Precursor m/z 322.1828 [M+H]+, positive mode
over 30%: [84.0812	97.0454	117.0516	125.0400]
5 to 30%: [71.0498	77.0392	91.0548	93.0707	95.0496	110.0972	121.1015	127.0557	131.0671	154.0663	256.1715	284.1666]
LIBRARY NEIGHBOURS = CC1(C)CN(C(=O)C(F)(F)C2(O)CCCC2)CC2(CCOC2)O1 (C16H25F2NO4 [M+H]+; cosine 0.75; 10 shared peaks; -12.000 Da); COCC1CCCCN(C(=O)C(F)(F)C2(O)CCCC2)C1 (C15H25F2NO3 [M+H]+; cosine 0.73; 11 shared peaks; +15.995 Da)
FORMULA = C15H25F2NO4
SMILES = COCC1CN(C(=O)C(F)(F)C2(O)CCCC2)CC(C)(C)O1
INSTRUMENT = Bruker timsTOF Pro 2
COLLISION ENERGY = 40 eV
CCS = 171.2
